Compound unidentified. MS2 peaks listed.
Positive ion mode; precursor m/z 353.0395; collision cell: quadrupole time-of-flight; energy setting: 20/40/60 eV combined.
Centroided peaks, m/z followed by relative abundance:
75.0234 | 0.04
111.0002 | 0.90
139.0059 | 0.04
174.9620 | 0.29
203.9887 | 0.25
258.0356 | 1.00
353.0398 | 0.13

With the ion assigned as [M+H]+, the free molecule has mass 353.0395 - 1.0073 = 352.0322.
Elemental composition C12H17ClN2O4S2 (+1.1 ppm, RDBE 5), picked from 155 formulas within 10 ppm.
Reading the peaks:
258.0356 C11H13ClNO2S+, loss of CH5NO2S
203.9887 C7H7ClNO2S+, loss of C5H11NO2S
174.9620 C6H4ClO2S+, loss of C6H14N2O2S
111.0002 C6H4Cl+, loss of C6H14N2O4S2
75.0234 C6H3+, loss of C6H15ClN2O4S2
What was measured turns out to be CS(=O)(=O)NC1CCCN(S(=O)(=O)c2cccc(Cl)c2)C1, i.e. C12H17ClN2O4S2.
